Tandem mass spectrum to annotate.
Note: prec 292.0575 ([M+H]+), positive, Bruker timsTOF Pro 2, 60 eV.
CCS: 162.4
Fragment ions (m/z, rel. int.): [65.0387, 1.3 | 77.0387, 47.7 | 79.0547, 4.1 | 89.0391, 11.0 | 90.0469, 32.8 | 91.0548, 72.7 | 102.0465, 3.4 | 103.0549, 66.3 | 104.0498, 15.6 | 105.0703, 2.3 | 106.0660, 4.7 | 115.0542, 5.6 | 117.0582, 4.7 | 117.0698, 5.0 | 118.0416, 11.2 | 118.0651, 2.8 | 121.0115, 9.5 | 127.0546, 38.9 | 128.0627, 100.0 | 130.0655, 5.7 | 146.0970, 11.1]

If [M+H]+ is correct, the neutral compound is 292.0575 - 1.0073 = 291.0502 Da.
Formula: C13H13N3OS2, +0.8 ppm, RDBE 9 (one of 52 candidates at 10 ppm).
Fragment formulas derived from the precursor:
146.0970 C10H12N+, loss of C3H2N2OS2
130.0655 C9H8N+, loss of C4H6N2OS2
121.0115 C7H5S+, loss of C6H9N3OS
104.0498 C7H6N+, loss of C6H8N2OS2
103.0549 C8H7+, loss of C5H7N3OS2
91.0548 C7H7+, loss of C6H7N3OS2; benzyl/tropylium
90.0469 C7H6+, loss of C6H8N3OS2
89.0391 C7H5+, loss of C6H9N3OS2
77.0387 C6H5+, loss of C7H9N3OS2; phenyl
This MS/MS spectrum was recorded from n1csc(SC(C(=O)NC2CC2)c2ccccc2)n1, which has the formula C13H13N3OS2.
